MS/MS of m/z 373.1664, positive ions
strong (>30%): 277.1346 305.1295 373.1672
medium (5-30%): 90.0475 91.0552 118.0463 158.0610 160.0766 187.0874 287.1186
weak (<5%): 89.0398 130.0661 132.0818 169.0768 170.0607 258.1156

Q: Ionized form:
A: [M+H]+
Q: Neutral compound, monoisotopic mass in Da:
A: 372.1586
Q: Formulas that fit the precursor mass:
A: C22H20N4O2 (+1.3 ppm), C14H24N6O4S (+3.1 ppm), C14H27F2N2O5P (-9.2 ppm); 84 CHNOPSFCl formulas within 10 ppm
Q: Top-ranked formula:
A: C22H20N4O2
Q: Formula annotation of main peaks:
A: 305.1295 C19H17N2O2+; 287.1186 C19H15N2O+; 277.1346 C18H17N2O+; 187.0874 C11H11N2O+; 160.0766 C10H10NO+; 158.0610 C10H8NO+; 91.0552 C7H7+; 90.0475 C7H6+
Q: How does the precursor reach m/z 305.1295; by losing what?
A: C3H4N2
Q: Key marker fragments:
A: 91.0552 = benzyl/tropylium
Q: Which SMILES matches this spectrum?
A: O=C(c1ccc(Cn2ccnc2)cc1)N1CCC2(C1)C(=O)Nc1ccccc12
Q: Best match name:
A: 1'-{4-[(1H-imidazol-1-yl)methyl]benzoyl}-1,2-dihydrospiro[indole-3,3'-pyrrolidin]-2-one
Q: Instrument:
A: Bruker timsTOF Pro 2
Q: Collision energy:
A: stepped 20/40/60 eV
Q: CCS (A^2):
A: 203.8
